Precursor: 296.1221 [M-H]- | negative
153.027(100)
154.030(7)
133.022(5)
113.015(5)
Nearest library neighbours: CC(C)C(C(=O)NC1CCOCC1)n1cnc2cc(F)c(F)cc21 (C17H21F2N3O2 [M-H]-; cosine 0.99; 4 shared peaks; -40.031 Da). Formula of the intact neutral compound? C14H17F2N3O2. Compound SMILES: n1(C(C(=O)NOCC)C(C)C)cnc2cc(F)c(F)cc21. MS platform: Bruker timsTOF Pro 2. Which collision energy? 40 eV. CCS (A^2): 167.7.
